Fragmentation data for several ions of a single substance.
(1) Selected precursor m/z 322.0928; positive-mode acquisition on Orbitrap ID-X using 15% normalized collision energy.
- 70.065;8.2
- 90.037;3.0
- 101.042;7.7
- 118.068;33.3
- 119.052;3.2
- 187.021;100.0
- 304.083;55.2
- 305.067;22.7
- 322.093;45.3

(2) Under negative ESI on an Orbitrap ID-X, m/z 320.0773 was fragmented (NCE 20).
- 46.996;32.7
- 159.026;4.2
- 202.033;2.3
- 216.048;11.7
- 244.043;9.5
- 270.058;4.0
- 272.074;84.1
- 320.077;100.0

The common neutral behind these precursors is 321.0855 from 322.0928 as [M+H]+; 321.0846 from 320.0773 as [M-H]-.
formula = C16H19NO2S2
fragments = from the [M-H]- precursor, 272.074 C15H14NO2S-; 244.043 C13H10NO2S-; 216.048 C12H10NOS-; 159.026 C10H7S-; 46.996 CH3S-
smiles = CSCCC(O)CNC(=O)c1ccc(-c2ccsc2)cc1
